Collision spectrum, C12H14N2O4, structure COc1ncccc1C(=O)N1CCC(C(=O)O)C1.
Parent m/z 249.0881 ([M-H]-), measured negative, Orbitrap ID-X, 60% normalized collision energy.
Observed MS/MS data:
41.998(1.00);
106.029(0.69);
96.045(0.43);
94.029(0.31);
80.050(0.25);
44.998(0.14);
78.034(0.13)
